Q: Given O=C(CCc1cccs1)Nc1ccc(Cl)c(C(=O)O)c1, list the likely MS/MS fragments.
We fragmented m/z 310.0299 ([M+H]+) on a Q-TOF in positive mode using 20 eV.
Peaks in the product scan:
{"mz": [97.011,111.027,139.022,154.006,172.017,292.020,310.029], "intensity": [999,93,102,362,85,409,95], "ion": ["C5H5S+","C6H7S+","C7H7OS+","C7H5ClNO+","C7H7ClNO2+","C14H11ClNO2S+","C14H13ClNO3S+"]}
Ion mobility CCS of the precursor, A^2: 170.2
